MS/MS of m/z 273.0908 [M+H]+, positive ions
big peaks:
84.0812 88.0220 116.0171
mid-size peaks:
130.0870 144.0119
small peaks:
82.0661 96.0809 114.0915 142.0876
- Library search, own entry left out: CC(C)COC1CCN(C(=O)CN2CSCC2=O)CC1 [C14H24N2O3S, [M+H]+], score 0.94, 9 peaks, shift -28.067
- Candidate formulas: C11H16N2O4S (+1.6 ppm), C11H14ClFN4O (-1.8 ppm), C14H12F4O (+4.0 ppm), C16H13FO3 (-5.0 ppm), C10H19F2O2PS (+8.7 ppm); 39 CHNOPSFCl formulas within 10 ppm
- Top-ranked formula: C11H16N2O4S
- Looking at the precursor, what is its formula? C11H17N2O4S+
- Which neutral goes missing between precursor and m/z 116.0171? C7H11NO3
- How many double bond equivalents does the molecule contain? 5
- Identify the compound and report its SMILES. O=C(O)C1(C)CCCN1C(=O)CN1CSCC1=O
- Which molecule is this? 2-methyl-1-[2-(4-oxo-1,3-thiazolidin-3-yl)acetyl]pyrrolidine-2-carboxylic acid
- Which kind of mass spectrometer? Bruker timsTOF Pro 2
- Collision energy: 40 eV
- CCS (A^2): 156.9
